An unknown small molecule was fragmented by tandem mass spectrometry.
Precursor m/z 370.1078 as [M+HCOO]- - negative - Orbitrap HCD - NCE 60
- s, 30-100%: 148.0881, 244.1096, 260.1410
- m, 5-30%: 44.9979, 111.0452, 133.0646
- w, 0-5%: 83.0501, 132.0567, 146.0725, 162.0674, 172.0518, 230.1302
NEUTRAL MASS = 325.1096
PRECURSOR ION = C15H20N3O6S-
FRAGMENTS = 260.1410 C14H18N3O2-; 244.1096 C13H14N3O2-; 148.0881 C8H10N3-; 146.0725 C8H8N3-; 111.0452 C6H7O2-
FORMULA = C14H19N3O4S
RDBE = 7
GROUPS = amide; aniline nitrogen; sulfonamide; benzene ring
SMILES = CN1c2ccc(NC(=O)C3CCOCC3)cc2N(C)S1(=O)=O
